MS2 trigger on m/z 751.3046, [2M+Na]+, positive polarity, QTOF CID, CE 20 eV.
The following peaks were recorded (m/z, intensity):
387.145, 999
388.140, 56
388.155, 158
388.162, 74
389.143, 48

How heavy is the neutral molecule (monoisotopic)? 364.1569
State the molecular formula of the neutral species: C17H24N4O3S
Rings/DBs: 8
